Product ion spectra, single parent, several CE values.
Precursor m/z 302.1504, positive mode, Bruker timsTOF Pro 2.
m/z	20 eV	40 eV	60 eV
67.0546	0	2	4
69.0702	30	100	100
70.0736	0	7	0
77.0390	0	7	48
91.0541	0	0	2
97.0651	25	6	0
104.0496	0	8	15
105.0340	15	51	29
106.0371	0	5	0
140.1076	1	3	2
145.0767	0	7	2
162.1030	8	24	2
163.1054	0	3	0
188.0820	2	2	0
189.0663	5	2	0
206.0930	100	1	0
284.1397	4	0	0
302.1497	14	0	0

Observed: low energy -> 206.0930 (C10H12N3O2+) base peak; high energy -> 69.0702 (C5H9+) base peak.
- Precursor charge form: [M+H]+
- Which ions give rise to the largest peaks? 206.0930 C10H12N3O2+, 162.1030 C9H12N3+, 104.0496 C7H6N+, 97.0651 C6H9O+, 77.0390 C6H5+, 69.0702 C5H9+
- Anyone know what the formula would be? C16H19N3O3
- Structure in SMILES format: O=C(NCCOc1nnc(-c2ccccc2)o1)C1CCCC1
